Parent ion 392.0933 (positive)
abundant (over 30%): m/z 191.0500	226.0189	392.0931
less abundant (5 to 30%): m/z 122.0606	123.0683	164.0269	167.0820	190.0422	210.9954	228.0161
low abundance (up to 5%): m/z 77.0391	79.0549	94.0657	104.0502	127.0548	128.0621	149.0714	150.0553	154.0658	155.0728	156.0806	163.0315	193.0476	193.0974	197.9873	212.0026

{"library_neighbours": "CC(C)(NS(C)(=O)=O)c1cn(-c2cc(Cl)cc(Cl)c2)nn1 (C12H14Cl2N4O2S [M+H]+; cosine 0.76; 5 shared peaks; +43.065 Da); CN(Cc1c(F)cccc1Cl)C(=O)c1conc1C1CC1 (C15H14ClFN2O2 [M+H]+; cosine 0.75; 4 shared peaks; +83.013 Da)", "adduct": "[M+H]+", "formula": "C19H19Cl2N3O2", "fragments": "226.0189 C11H10Cl2N+; 190.0422 C11H9ClN+; 167.0820 C8H11N2O2+; 164.0269 C9H7ClN+; 122.0606 C7H8NO+", "smiles": "c12c(Cl)ccc(Cl)c1[nH]c(C)c2CCNC(=O)c1cc(CC)[nH]c(=O)c1", "name": "N-[2-(4,7-dichloro-2-methyl-1H-indol-3-yl)ethyl]-6-ethyl-2-oxo-1,2-dihydropyridine-4-carboxamide", "instrument": "Bruker timsTOF Pro 2", "collision_energy": "stepped 20/40/60 eV", "ccs": "183.3"}
